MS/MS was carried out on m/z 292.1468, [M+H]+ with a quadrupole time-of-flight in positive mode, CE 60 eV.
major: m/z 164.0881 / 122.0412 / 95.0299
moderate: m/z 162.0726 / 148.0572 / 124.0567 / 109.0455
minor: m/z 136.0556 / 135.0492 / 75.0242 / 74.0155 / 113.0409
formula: C15H18FN3O2
groups: lactam, urea, benzene ring, aryl fluoride
smiles: O=C(NC1CCCN(c2cccc(F)c2)C1=O)N1CCC1
